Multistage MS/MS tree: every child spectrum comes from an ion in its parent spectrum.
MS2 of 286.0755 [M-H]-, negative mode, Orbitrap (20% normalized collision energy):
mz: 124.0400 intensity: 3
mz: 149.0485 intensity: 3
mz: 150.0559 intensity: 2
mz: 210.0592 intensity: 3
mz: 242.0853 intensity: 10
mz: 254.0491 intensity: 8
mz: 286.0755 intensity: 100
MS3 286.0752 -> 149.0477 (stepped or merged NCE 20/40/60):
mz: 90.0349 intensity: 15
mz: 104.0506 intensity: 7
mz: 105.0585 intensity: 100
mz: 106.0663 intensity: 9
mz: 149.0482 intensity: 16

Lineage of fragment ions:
C12H16NO5S- -(C4H9O3S)-> C8H7NO2-
Neutral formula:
C12H17NO5S
Name:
4-(2-methoxypropanesulfonamido)-2-methylbenzoic acid
SMILES:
C(C)(CS(=O)(=O)Nc1ccc(C(=O)O)c(C)c1)OC
